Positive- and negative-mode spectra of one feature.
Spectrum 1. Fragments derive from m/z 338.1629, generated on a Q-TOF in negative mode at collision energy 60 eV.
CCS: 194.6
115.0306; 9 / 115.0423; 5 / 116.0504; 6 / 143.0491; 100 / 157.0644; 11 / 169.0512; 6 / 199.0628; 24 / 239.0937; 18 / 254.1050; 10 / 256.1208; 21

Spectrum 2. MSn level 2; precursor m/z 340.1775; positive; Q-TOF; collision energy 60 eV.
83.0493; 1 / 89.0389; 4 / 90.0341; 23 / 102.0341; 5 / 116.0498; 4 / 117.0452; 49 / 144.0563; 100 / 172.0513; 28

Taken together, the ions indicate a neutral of 339.1702 from 338.1629 as [M-H]-; 339.1702 from 340.1775 as [M+H]+.
Question: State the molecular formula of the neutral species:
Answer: C18H21N5O2
Question: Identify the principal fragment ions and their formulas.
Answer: from the [M-H]- precursor, 256.1208 C13H14N5O-; 239.0937 C13H11N4O-; 199.0628 C10H7N4O-; 157.0644 C11H9O-; 143.0491 C10H7O-
Question: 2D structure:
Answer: CC1CC1C(=O)NC1CCN(C(=O)c2ccc(-c3ncn[nH]3)cc2)C1
